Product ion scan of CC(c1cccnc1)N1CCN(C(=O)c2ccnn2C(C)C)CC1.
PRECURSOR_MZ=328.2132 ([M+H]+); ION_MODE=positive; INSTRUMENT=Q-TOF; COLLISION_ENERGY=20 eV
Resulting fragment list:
TALL (> 30 %): 106.066 [C7H8N+] 108.081 [C7H10N+] 181.109 [C8H13N4O+] 223.156 [C11H19N4O+] 328.214 [C18H26N5O+]
MEDIUM (5–30 %): 137.072 [C7H9N2O+] 286.167 [C15H20N5O+]
SHORT (≤ 5 %): 138.068 [C6H8N3O+]
